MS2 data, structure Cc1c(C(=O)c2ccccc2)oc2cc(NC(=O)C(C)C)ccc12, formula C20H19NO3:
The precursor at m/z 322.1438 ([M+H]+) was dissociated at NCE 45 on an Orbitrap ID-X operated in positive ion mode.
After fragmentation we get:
# peak_mz	int
41.0384	3
43.0540	5
71.0487	2
77.0382	2
95.0486	7
105.0330	100
118.0646	3
146.0596	6
174.0550	2
244.0967	58
252.1017	3
322.1440	2
